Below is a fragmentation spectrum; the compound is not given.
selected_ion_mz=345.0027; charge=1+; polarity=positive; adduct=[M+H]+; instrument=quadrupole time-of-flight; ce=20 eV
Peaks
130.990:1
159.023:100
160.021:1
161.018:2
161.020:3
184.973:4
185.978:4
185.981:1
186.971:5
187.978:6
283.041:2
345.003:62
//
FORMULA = C11H13BrN4O2S
GROUPS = sulfonamide, pyridine, pyrazole, aryl bromide
SMILES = CCn1cc(S(=O)(=O)N(C)c2cc(Br)ccn2)cn1
